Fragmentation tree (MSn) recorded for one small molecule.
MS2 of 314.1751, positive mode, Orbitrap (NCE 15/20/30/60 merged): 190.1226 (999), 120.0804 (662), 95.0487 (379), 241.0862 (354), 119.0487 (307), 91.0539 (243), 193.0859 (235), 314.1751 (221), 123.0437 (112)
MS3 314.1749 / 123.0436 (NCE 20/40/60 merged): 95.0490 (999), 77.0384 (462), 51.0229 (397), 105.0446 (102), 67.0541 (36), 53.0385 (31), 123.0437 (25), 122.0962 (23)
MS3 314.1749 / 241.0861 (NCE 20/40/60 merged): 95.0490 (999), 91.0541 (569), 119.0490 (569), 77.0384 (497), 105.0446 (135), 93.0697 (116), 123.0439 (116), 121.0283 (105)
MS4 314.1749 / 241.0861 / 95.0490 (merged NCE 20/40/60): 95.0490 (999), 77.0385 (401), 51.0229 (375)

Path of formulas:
C19H24NO3+, minus C12H17NO gives C7H7O2+
{"adduct": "[M+H]+", "formula": "C19H23NO3", "smiles": "COc1ccccc1OCCCC(=O)Nc1ccc(C)c(C)c1"}
